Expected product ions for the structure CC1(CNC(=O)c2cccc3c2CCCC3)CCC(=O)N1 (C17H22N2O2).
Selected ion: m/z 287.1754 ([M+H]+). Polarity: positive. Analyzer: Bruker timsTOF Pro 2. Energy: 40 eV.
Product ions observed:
# abundant [over 30%]
131.0860 / 159.0812
# less abundant [5 to 30%]
91.0545 / 116.0621 / 129.0707
# low abundance [up to 5%]
115.0552
CCS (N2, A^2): 174.7
